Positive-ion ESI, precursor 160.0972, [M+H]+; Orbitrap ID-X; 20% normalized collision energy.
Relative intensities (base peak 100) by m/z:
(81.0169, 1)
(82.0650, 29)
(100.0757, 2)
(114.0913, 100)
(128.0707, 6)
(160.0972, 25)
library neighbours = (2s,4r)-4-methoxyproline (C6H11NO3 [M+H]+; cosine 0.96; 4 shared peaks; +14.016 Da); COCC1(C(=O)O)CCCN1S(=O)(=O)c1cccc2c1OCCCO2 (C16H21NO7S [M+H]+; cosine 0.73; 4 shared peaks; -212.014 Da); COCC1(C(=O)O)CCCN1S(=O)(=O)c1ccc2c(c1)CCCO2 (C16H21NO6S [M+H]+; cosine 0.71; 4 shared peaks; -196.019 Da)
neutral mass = 159.0895
candidate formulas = C7H13NO3 (+2.4 ppm)
formula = C7H13NO3
neutral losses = CH4O (methanol) to 128.0707; CH2O2 (formic acid (or H2O + CO)) to 114.0913
class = Carboxylic acids and derivatives
np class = Alkaloids / Ornithine alkaloids / Pyrrolidine alkaloids
groups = carboxylic acid; methoxy; tertiary amine; pyrrolidine
smiles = COC1CC(C(=O)O)N(C)C1
name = (2S,4S)-4-Methoxy-1-methylpyrrolidine-2-carboxylic acid
reported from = Petiveria alliacea
